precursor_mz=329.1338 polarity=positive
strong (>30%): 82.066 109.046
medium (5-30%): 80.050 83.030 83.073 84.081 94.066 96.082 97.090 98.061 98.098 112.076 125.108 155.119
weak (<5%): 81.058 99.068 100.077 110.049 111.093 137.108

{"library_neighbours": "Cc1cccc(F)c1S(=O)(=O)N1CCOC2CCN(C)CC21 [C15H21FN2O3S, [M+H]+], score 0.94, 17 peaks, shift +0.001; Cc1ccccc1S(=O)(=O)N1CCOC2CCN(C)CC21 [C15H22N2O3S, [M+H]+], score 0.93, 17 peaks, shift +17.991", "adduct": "[M+H]+", "candidate_formulas": "C15H21FN2O3S (+2.5 ppm), C13H23F3N2S2 (+3.2 ppm), C14H23ClF2O4 (+3.7 ppm), C15H24N2O2S2 (-4.3 ppm), C14H24Cl2F2N2 (-5.9 ppm); 61 CHNOPSFCl formulas within 10 ppm", "formula": "C15H21FN2O3S", "precursor_ion": "C15H22FN2O3S+", "groups": "tertiary amine; sulfonamide; benzene ring; piperidine; morpholine; aryl fluoride", "smiles": "Cc1ccc(F)cc1S(=O)(=O)N1CCOC2CCN(C)CC21", "instrument": "Bruker timsTOF Pro 2", "collision_energy": "60 eV", "ccs": "173.9"}
